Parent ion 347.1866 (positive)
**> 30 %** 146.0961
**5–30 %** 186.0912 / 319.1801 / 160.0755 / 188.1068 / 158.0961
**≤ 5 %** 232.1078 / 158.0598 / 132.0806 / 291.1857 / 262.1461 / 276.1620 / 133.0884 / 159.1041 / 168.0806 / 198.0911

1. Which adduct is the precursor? [M+H]+
2. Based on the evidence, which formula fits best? C21H22N4O
3. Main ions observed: 160.0755 C10H10NO+; 158.0598 C10H8NO+; 132.0806 C9H10N+
4. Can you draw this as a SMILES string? CCc1ccc(-n2nnc(C(=O)N3CCCc4ccccc43)c2C)cc1
5. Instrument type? Orbitrap ID-X
6. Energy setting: 30% (normalized)
